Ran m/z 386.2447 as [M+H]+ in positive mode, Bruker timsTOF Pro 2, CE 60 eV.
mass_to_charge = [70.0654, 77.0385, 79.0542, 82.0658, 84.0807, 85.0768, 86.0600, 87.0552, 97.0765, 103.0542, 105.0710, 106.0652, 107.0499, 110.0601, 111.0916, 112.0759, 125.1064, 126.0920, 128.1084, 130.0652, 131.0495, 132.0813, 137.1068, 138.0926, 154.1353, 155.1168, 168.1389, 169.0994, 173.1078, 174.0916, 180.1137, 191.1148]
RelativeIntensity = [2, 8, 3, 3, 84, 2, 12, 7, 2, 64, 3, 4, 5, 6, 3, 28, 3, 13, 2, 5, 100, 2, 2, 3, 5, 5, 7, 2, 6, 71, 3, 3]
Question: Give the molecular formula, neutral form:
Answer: C22H31N3O3
Question: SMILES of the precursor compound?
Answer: C1CCN(C(=O)C(C)(C)C)CC1C(=O)N1CCNC(=O)CC1c1ccccc1
